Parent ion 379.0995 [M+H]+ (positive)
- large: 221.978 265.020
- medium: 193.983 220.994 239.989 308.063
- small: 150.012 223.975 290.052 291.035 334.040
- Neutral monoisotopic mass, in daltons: 378.0917
- Top-ranked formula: C17H19ClN4O2S
- Identify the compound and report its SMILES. CCNC(=O)N1CCN(C(=O)c2csc(-c3ccc(Cl)cc3)n2)CC1
- Which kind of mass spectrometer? Bruker timsTOF Pro 2
- CE: 40 eV
- CCS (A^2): 184.1
